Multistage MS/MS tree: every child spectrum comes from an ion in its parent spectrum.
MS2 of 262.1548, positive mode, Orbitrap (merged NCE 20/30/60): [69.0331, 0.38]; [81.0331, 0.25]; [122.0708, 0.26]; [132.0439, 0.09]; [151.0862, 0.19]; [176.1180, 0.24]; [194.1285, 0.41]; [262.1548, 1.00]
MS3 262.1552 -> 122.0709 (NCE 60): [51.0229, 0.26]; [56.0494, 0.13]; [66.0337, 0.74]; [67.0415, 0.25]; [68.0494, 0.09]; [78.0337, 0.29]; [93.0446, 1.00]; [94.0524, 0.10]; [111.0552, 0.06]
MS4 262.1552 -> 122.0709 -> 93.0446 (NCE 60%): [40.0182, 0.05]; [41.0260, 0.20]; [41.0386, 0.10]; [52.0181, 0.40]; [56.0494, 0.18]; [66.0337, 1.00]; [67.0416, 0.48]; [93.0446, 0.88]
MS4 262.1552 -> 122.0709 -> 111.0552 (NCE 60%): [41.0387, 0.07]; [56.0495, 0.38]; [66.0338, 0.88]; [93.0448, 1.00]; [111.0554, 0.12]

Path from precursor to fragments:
C14H20N3O2+ -(C8H12O2)-> C6H8N3+ -(CH3N)-> C5H5N2+
{"adduct": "[M+H]+", "formula": "C14H19N3O2", "smiles": "O=C(Nc1cccnc1N1CCC(O)CC1)C1CC1"}
